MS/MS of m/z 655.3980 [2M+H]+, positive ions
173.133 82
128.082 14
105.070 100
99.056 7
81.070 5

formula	C19H25N3O2
smiles	CCc1nnc(CNC(=O)C2(c3ccccc3C)CCCCC2)o1
name	N-[(5-ethyl-1,3,4-oxadiazol-2-yl)methyl]-1-(2-methylphenyl)cyclohexane-1-carboxamide
instrument	Bruker timsTOF Pro 2
collision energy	60 eV
ccs	251.3
